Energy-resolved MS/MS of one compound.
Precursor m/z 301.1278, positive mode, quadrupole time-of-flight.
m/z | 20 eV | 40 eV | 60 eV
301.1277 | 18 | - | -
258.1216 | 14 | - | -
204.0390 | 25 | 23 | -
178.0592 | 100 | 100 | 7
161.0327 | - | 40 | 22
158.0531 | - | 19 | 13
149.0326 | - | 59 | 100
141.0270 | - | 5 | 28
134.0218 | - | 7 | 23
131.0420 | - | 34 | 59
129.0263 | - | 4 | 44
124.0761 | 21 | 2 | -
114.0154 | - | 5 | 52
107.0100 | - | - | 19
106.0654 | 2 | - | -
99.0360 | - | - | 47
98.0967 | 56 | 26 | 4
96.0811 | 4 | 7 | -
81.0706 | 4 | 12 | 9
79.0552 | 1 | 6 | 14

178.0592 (C6H7F3N3+) dominates at low energy and 149.0326 (C5H4F3N2+) at high energy.
Question: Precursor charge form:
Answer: [M+H-CH3OH]+
Question: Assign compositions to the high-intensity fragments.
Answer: 204.0390 C7H5F3N3O+, 178.0592 C6H7F3N3+, 161.0327 C6H4F3N2+, 149.0326 C5H4F3N2+, 131.0420 C5H5F2N2+, 129.0263 C5H3F2N2+, 124.0761 C7H10NO+, 114.0154 C5H2F2N+
Question: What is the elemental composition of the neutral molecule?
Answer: C14H19F3N4O2
Question: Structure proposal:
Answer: COC(C)(CNC(=O)NCc1nccc(C(F)(F)F)n1)C1CC1
